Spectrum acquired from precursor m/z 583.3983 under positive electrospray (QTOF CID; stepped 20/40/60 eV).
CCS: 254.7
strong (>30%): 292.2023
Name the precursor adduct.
[2M+H]+
Uncharged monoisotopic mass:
291.1947
Elemental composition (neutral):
C16H25N3O2
Precursor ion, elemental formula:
C32H51N6O4+
